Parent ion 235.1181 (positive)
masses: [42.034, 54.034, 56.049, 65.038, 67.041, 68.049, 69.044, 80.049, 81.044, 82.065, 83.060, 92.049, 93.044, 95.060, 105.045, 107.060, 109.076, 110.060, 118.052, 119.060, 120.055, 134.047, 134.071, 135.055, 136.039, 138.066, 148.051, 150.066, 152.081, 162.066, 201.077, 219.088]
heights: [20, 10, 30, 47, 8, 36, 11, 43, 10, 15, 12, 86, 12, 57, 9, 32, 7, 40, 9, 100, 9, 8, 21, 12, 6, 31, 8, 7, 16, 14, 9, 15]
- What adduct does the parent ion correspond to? [M+H]+
- Possible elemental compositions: C6H15ClN8 (0.0 ppm), C11H22OS2 (-1.6 ppm), C6H14F4N4O (+1.9 ppm), C11H14N4O2 (-3.6 ppm); 5 CHNOPSFCl formulas within 5 ppm
- Candidate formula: C11H14N4O2
- Assign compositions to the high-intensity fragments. 107.060 C6H7N2+, 95.060 C5H7N2+, 80.049 C5H6N+
- Identify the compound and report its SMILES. CCc1nccn1-c1c(C(=O)O)c(C)nn1C
- Which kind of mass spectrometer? Orbitrap ID-X
- Which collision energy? 60% (normalized)
